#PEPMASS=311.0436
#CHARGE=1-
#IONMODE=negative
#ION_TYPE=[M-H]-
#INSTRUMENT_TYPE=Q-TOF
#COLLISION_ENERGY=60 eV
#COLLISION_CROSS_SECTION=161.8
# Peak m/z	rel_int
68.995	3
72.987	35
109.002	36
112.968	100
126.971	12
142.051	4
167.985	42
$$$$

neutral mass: 312.0504
formula: C9H11F3N4O3S
fragments: 167.985 C3HF3N3S-, 68.995 CF3-
smiles: O=C(Nc1nnc(C(F)(F)F)s1)NC1(CO)CCOC1
